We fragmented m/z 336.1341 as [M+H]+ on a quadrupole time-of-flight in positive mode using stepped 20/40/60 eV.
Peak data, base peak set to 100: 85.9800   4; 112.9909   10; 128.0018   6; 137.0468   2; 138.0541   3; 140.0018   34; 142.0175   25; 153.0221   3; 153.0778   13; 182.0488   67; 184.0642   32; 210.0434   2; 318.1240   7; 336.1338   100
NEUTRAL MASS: 335.1261
PRECURSOR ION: C14H19ClN7O+
FRAGMENTS: 184.0642 C8H11ClN3+; 182.0488 C8H9ClN3+; 153.0778 C6H9N4O+; 142.0175 C5H5ClN3+; 140.0018 C5H3ClN3+
FORMULA: C14H18ClN7O
RDBE: 9
GROUPS: amide, pyrrolidine, pyrimidine, aryl chloride
SMILES: CC(C)c1nnc(NC(=O)c2nc(N3CCCC3)ncc2Cl)[nH]1
